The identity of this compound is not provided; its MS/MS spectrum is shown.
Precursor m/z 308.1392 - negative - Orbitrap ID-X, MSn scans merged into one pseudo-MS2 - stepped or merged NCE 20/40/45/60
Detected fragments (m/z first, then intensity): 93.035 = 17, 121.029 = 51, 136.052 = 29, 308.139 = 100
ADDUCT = [M-H]-
FORMULA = C18H19N3O2
SMILES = c1cc(CCNc2cnc3ccccc3n2)cc(OC)c1OC
NAME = N-[2-(3,4-dimethoxyphenyl)ethyl]quinoxalin-2-amine
